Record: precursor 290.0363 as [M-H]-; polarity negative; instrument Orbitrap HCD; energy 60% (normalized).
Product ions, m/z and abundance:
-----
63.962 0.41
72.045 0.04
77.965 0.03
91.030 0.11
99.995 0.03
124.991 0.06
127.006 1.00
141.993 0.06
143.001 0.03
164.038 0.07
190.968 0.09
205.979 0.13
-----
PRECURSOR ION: C10H13ClN3O3S-
FRAGMENTS: 205.979 C5H5ClN3O2S-; 190.968 C5H4ClN2O2S-; 127.006 C5H4ClN2-; 91.030 C5H3N2-; 63.962 O2S-
FORMULA: C10H14ClN3O3S
RDBE: 5
SMILES: c1(S(=O)(=O)NC2(C)CCOC2)cc(Cl)cnc1N
